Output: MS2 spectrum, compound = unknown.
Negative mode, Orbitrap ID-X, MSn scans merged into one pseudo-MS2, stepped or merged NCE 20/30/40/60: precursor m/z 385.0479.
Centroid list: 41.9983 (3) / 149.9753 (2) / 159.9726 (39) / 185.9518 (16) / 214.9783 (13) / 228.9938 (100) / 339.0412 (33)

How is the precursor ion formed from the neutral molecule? [M+HCOO]-. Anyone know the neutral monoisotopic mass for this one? 340.0494. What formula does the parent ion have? C15H15Cl2N4O4-. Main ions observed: 339.0412 C14H13Cl2N4O2-, 228.9938 C9H7Cl2N2O-, 214.9783 C8H5Cl2N2O-, 185.9518 C7H2Cl2NO-, 159.9726 C6H4Cl2N-. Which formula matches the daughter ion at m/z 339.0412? C14H13Cl2N4O2-. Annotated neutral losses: CH2O2 (formic acid from the adduct) to 339.0412. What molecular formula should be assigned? C14H14Cl2N4O2. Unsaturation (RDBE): 9. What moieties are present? amide; tertiary amine; benzene ring; aryl chloride. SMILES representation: Cc1noc(C2CN(CC(=O)Nc3ccc(Cl)c(Cl)c3)C2)n1.
